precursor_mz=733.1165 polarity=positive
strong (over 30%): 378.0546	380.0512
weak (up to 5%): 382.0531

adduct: [2M+Na]+
formula: C16H18ClNO4S
instrument: Bruker timsTOF Pro 2
collision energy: 20 eV
ccs: 253.3
